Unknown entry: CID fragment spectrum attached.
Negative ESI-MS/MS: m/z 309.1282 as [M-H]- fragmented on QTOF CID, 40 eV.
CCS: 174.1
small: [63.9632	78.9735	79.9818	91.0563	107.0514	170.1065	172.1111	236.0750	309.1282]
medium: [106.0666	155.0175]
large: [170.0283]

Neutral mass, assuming [M-H]-: 309.1282 + 1.0073 = 310.1355 Da.
Entry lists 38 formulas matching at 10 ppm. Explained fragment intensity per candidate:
C15H22N2O3S +1.2 ppm, 100%
C9H23N6O2PS +4.5 ppm, 100%
C8H19FN8O2S +6.1 ppm, 100%
Equally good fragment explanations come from C15H22N2O3S and C9H23N6O2PS. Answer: C15H22N2O3S, with +1.2 ppm error and RDBE 6.
Which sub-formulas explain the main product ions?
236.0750 C12H14NO2S-, loss of C3H7NO
170.0283 C7H8NO2S-, loss of C8H13NO
155.0175 C7H7O2S-, loss of C8H14N2O
106.0666 C7H8N-, loss of C8H13NO3S
Explained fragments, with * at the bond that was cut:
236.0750 *C1(NS(=O)(=O)c2ccc(C)cc2)CCCC1
170.0283 *NS(=O)(=O)c1ccc(C)cc1
155.0175 *S(=O)(=O)c1ccc(C)cc1
Thus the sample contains N-ethyl-1-(4-methylbenzenesulfonamido)cyclopentane-1-carboxamide (C15H22N2O3S), drawn as CCNC(=O)C1(NS(=O)(=O)c2ccc(C)cc2)CCCC1.
